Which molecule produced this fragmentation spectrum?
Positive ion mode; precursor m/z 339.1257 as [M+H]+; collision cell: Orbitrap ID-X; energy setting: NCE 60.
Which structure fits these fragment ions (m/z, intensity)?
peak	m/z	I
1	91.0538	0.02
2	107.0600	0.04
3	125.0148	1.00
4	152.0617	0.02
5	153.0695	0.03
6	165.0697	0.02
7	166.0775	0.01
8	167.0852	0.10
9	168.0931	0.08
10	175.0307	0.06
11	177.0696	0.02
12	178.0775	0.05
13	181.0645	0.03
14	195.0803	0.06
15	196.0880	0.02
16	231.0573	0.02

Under [M+H]+, neutral M equals 339.1257 - 1.0073 = 338.1184 Da.
Elemental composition C20H19ClN2O (-0.5 ppm, RDBE 12), picked from 36 formulas within 5 ppm.
Fragments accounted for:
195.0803 C14H11O+, loss of C6H9ClN2
178.0775 C14H10+, loss of C6H10ClN2O
168.0931 C13H12+, loss of C7H8ClN2O
167.0852 C13H11+, loss of C7H9ClN2O
153.0695 C12H9+, loss of C8H11ClN2O
125.0148 C7H6Cl+, loss of C13H14N2O; chlorobenzyl
107.0600 C6H7N2+, loss of C14H13ClO
Taken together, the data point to Clc1ccc(COc2cccc(CNCc3ccccn3)c2)cc1 (C20H19ClN2O).
